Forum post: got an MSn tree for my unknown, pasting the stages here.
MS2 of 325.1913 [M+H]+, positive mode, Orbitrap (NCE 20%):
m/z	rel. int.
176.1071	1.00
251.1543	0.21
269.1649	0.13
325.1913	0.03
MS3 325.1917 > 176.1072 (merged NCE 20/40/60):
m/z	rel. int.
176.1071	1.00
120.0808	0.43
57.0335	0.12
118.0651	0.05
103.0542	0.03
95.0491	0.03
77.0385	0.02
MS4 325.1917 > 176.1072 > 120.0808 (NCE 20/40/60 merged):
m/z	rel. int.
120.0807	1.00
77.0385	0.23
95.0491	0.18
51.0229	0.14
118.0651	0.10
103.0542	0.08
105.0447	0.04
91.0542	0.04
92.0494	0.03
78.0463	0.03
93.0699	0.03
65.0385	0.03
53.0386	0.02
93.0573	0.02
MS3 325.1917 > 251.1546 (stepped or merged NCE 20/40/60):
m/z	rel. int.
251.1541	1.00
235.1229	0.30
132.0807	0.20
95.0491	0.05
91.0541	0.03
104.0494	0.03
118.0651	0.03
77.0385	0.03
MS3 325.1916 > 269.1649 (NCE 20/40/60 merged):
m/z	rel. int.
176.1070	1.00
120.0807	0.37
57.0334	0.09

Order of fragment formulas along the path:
C20H25N2O2+ -(C9H11NO)-> C11H14NO+ -(C3H4O)-> C8H10N+
C20H25N2O2+ -(C3H6O2)-> C17H19N2+
C20H25N2O2+ -(C3H4O)-> C17H21N2O+
Based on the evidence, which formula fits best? C20H24N2O2
Enter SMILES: CCC(=O)N(CCN(C(=O)CC)c1ccccc1)c1ccccc1
Chemical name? N-phenyl-N-[2-(propionylanilino)ethyl]propanamide
